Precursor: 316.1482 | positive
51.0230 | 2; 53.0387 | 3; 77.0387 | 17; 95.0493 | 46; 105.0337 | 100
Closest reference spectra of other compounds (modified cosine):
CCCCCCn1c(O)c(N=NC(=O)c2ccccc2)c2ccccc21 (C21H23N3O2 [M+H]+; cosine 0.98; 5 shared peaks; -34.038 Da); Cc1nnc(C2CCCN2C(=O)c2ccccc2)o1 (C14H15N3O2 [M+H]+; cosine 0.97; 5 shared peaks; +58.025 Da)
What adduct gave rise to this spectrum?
[M+H]+
Q: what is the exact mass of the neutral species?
315.1405
Candidate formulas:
C17H21N3OS (+1.2 ppm), C14H22FN3O2S (-2.4 ppm), C15H23FNO3P (+3.1 ppm); 16 CHNOPSFCl formulas within 5 ppm
Which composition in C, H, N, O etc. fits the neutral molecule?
C17H21N3OS
Substructure-indicative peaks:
105.0337 = benzoyl; 77.0387 = phenyl
Translate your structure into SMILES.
CC(C)c1cnc(N2CCN(C(=O)c3ccccc3)CC2)s1
So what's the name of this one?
1-benzoyl-4-[5-(propan-2-yl)-1,3-thiazol-2-yl]piperazine
MS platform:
Orbitrap ID-X
Energy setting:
60% (normalized)
